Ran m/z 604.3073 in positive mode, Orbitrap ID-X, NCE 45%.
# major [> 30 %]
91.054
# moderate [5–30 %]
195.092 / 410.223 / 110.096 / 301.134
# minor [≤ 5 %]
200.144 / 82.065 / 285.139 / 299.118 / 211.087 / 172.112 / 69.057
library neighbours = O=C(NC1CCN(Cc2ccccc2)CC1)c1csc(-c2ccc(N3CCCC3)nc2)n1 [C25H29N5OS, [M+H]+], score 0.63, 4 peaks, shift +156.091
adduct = [M+H]+
neutral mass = 603.2998
formula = C40H37N5O
rdbe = 25
class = Organoheterocyclic compounds > Benzimidazoles > Phenylbenzimidazoles
groups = secondary amine, benzene ring, piperidine, imidazole
smiles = c1ccc(Cn2c(-c3ccc(OCC(C4CCNCC4)n4c(-c5ccccc5)nc5ccccc54)cc3)nc3ccccc32)cc1
name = Deltarasin
